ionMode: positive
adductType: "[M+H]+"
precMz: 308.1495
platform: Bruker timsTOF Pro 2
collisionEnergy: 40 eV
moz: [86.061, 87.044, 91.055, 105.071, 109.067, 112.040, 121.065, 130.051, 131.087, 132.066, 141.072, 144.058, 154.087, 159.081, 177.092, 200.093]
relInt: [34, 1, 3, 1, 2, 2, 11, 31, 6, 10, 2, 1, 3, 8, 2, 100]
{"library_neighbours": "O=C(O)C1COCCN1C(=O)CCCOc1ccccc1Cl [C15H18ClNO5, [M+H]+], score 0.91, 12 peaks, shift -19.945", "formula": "C16H21NO5", "groups": "carboxylic acid, amide, benzene ring, morpholine", "smiles": "C1(C(=O)O)COCCN1C(=O)CCCOc1ccccc1C"}
